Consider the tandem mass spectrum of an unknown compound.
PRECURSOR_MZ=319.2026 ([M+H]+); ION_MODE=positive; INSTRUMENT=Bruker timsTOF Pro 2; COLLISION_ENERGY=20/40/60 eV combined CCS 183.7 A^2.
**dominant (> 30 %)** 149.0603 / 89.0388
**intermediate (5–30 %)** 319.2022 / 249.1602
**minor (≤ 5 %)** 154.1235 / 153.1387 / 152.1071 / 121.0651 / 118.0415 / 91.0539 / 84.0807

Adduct [M+H]+ -> M = 319.2026 - 1.0073 = 318.1953 Da
Against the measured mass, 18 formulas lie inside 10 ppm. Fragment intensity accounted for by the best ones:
C18H26N2O3 +3.1 ppm, 98%
C16H23FN6 -4.7 ppm, 27%
C13H27ClN6O +5.8 ppm, 72%
C12H27N6O2P +6.3 ppm, 74%
Consensus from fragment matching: C18H26N2O3 (+3.1 ppm error, RDBE 7).
With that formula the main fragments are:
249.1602 C14H21N2O2+, loss of C4H6O
149.0603 C9H9O2+, loss of C9H18N2O
121.0651 C8H9O+, loss of C10H18N2O2
89.0388 C7H5+, loss of C11H22N2O3
84.0807 C5H10N+, loss of C13H17NO3; tetrahydropyridinium (piperidine type)
Substructure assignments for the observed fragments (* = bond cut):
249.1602 *N1CCC(NC(=O)c2ccc(COC)cc2)CC1
149.0603 *C(=O)c1ccc(COC)cc1
121.0651 *c1ccc(COC)cc1
89.0388 *Cc1ccc(*)cc1
This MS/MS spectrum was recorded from COCc1ccc(C(=O)NC2CCN(C(=O)C(C)C)CC2)cc1, which has the formula C18H26N2O3.
